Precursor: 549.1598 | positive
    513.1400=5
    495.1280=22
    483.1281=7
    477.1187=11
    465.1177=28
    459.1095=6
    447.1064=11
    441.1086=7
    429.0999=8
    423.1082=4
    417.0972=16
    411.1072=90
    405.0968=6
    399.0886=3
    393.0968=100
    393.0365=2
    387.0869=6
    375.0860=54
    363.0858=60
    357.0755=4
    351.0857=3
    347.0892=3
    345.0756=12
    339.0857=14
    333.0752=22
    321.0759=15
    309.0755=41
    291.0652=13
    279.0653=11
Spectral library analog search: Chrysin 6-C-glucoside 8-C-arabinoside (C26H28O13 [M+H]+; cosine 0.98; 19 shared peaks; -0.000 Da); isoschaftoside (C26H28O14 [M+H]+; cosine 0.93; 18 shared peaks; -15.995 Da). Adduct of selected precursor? [M+H]+. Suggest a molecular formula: C26H28O13. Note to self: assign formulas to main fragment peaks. 411.1072 C22H19O8+, 393.0968 C22H17O7+, 363.0858 C21H15O6+. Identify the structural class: Phenylpropanoids and polyketides > Flavonoids. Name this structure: Chrysin 6-C-arabinoside 8-C-glucoside. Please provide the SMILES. O=c1cc(-c2ccccc2)oc2c(C3OC(CO)C(O)C(O)C3O)c(O)c(C3OCC(O)C(O)C3O)c(O)c12. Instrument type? Orbitrap ID-X. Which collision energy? 30% (normalized).
